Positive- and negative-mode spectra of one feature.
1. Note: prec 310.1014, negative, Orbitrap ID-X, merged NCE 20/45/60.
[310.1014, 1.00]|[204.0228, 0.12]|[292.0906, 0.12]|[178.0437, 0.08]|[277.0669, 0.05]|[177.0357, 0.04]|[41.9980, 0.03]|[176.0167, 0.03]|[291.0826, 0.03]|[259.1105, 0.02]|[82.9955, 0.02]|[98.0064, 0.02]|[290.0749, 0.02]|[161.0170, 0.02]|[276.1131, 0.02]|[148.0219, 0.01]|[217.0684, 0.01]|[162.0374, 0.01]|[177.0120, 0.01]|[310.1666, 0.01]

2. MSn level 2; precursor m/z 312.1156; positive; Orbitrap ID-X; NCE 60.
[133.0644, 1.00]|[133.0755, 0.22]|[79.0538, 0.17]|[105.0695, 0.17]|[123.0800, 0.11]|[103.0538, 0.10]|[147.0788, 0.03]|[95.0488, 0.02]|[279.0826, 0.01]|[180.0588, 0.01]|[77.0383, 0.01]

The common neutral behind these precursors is 311.1087 from 310.1014 as [M-H]-; 311.1083 from 312.1156 as [M+H]+.
Chemical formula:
C17H17N3OS
Peak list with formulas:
from the [M-H]- precursor, 292.0906 C17H14N3S-, 277.0669 C16H11N3S-, 204.0228 C9H6N3OS-, 178.0437 C8H8N3S-
Inferred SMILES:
CCc1ccc(C(=O)Nc2cc(-c3ccn[nH]3)sc2C)cc1
Can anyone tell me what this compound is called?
4-ETHYL-N-[2-METHYL-5-(1H-PYRAZOL-5-YL)THIOPHEN-3-YL]BENZAMIDE
